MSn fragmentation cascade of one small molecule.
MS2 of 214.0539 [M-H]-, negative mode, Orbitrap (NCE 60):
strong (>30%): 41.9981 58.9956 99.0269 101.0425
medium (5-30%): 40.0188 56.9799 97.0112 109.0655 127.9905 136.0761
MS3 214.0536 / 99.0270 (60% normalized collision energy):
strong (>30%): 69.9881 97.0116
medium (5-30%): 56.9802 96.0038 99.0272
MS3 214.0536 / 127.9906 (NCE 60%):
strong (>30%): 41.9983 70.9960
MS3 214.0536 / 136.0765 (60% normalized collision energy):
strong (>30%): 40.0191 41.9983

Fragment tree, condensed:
C9H12NO3S-, minus C4H5NO3 gives C5H7S-
C9H12NO3S-, minus CH2O2S gives C8H10NO-
1. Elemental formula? C9H13NO3S
2. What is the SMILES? O=C(O)C1CSC2(CCCC2)C(=O)N1
3. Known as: (8S)-10-OXO-6-THIA-9-AZASPIRO[4.5]DECANE-8-CARBOXYLIC ACID
